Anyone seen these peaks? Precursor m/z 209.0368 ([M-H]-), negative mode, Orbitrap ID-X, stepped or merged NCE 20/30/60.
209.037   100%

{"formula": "C11H11ClO2"}
